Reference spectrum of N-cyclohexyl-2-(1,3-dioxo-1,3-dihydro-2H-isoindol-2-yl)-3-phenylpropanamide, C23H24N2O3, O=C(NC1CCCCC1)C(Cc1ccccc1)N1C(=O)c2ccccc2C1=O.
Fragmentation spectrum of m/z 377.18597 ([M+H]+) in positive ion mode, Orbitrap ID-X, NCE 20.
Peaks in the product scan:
250.08592 / 100 (C16H12NO2+), 377.18637 / 41 (C23H25N2O3+), 100.11164 / 6 (C6H14N+), 278.08148 / 5 (C17H12NO3+)
